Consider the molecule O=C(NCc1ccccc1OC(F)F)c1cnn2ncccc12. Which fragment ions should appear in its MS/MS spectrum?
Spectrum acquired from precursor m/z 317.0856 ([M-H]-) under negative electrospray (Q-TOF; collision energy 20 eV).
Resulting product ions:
> 30 %: 161.047 [C7H5N4O-]; 267.089 [C14H11N4O2-] | 5–30 %: 118.041 [C6H4N3-]; 132.046 [C8H6NO-]; 277.072 [C15H9N4O2-]; 317.084 [C15H11F2N4O2-] | ≤ 5 %: 158.025 [C9H4NO2-]; 171.031
Ion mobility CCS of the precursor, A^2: 168.6
